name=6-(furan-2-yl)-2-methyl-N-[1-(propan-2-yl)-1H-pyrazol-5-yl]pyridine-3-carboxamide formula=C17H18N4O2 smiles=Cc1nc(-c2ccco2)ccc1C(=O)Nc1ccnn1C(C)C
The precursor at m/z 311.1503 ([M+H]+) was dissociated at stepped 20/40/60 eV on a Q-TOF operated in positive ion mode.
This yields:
- >30%: 103.0545	130.0656	158.0609	186.0557	269.1040	311.1506
- 5-30%: 131.0496	160.0762
